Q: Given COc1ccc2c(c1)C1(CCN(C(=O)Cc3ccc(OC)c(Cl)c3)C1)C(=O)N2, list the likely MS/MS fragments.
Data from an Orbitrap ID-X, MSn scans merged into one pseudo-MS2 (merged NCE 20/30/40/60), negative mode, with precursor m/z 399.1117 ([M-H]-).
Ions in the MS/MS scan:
BEGIN PEAKS
202.074 <100>
160.040 <81>
217.097 <45>
159.032 <13>
132.045 <9>
131.037 <6>
144.045 <6>
117.034 <6>
104.050 <4>
173.048 <3>
41.998 <3>
END PEAKS
